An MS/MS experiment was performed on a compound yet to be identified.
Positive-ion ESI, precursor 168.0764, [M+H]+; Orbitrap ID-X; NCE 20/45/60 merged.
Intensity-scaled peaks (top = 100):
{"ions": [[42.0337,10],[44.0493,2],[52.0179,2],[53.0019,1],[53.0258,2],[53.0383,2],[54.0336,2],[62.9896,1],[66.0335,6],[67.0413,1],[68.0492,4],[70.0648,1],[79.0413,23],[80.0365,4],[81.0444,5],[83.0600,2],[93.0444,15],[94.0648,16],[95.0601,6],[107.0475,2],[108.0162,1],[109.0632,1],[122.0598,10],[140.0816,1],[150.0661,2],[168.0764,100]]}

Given [M+H]+, one obtains M = 168.0764 - 1.0073 = 167.0691 Da.
At 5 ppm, C7H9N3O2 stands as the lone formula (error -2.1 ppm, RDBE 5).
Observed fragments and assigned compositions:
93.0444 C5H5N2+, loss of C2H5NO2
81.0444 C4H5N2+, loss of C3H5NO2
80.0365 C4H4N2+, loss of C3H6NO2
42.0337 C2H4N+, loss of C5H6N2O2
Here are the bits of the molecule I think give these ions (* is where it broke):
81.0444 *c1ccc(*)nn1
80.0365 *c1ccc(*)nn1
Structure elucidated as CN(C)c1ccc(C(=O)O)nn1; its formula is C7H9N3O2.
